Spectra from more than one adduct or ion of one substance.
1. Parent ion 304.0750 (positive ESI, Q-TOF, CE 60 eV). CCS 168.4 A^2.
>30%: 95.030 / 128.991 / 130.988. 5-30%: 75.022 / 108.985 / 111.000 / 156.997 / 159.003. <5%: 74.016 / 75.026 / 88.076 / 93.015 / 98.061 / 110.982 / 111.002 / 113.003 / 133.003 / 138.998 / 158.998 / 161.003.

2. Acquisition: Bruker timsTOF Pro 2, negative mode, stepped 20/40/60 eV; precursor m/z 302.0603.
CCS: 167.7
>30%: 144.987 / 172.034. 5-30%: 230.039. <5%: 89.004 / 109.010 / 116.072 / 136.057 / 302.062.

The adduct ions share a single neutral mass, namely 303.0677 from 304.0750 as [M+H]+, 303.0676 from 302.0603 as [M-H]-.
{"formula": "C13H15ClFNO4", "fragments": "from the [M-H]- precursor, 230.039 C10H10ClFNO2-; 172.034 C8H8ClFN-; 144.987 C6H3ClFO-; 109.010 C6H2FO-", "smiles": "CCN(CCC(=O)O)C(=O)COc1ccc(F)c(Cl)c1", "name": "3-[2-(3-chloro-4-fluorophenoxy)-N-ethylacetamido]propanoic acid"}
